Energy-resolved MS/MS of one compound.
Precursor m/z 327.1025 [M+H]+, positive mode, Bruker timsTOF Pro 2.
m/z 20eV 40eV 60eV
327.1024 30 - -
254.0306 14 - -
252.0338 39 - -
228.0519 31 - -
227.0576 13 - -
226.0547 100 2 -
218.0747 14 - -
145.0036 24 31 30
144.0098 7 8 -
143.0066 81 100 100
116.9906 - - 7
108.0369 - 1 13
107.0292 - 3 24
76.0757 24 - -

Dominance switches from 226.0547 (C10H10ClFN3+) to 143.0066 (C7H5ClF+) across the collision energy range.
{"fragments": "252.0338 C11H8ClFN3O+, 226.0547 C10H10ClFN3+, 143.0066 C7H5ClF+, 108.0369 C7H5F+, 107.0292 C7H4F+, 76.0757 C3H10NO+", "formula": "C14H16ClFN4O2", "smiles": "CC(CO)NC(=O)Nc1ccnn1Cc1ccc(Cl)c(F)c1"}
